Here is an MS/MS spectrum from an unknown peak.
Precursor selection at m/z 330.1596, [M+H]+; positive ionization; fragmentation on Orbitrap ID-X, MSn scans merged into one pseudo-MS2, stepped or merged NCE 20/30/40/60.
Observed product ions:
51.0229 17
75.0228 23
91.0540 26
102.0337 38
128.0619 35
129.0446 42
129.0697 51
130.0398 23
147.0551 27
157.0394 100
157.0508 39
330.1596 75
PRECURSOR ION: C21H20N3O+
FRAGMENTS: 157.0394 C9H5N2O+, 129.0697 C10H9+, 129.0446 C8H5N2+, 128.0619 C10H8+, 102.0337 C7H4N+, 91.0540 C7H7+, 75.0228 C6H3+, 51.0229 C4H3+
FORMULA: C21H19N3O
GROUPS: amide; benzene ring
SMILES: c1cc2nccnc2cc1C(=O)N1CC2(CC(c3ccccc3)C2)C1
